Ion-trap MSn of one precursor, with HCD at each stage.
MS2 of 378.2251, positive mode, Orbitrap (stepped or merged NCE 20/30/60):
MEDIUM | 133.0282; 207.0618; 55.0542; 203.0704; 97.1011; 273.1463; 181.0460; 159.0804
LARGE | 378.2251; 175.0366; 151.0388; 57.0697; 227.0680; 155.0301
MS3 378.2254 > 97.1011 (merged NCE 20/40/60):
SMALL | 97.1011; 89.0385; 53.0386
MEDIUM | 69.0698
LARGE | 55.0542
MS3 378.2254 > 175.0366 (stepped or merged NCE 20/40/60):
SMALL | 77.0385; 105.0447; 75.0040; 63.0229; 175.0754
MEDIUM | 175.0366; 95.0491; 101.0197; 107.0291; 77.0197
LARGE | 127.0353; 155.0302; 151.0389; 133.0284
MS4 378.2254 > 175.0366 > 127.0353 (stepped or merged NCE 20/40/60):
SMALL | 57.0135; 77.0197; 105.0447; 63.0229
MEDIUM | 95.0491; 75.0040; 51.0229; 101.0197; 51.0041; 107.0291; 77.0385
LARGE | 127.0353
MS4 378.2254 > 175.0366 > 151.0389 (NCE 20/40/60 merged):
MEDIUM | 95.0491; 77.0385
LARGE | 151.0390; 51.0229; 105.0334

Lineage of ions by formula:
C19H31F3NO3+ -(C12H18F3NO3)-> C7H13+
C19H31F3NO3+ -(C11H25NO2)-> C8H6F3O+ -(CHFO)-> C7H5F2+
- Fragmented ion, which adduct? [M+H]+
- Give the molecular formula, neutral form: C19H30F3NO3
- Give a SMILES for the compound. CCCCCCCOc1ccc(CCC(N)(CO)CO)cc1C(F)(F)F
- Name: Amiselimod
